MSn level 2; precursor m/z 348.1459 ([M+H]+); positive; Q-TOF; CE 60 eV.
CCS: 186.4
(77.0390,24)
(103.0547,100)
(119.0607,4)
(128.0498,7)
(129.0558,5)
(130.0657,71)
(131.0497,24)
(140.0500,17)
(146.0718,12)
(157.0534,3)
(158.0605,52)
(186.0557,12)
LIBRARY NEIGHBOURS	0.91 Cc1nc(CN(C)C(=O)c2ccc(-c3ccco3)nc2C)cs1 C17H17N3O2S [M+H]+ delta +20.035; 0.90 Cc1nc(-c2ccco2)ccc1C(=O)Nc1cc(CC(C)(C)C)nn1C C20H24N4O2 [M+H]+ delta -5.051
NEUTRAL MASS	347.1382
FORMULA	C19H17N5O2
SMILES	Cc1nc(-c2ccco2)ccc1C(=O)NCCNc1ncccc1C#N
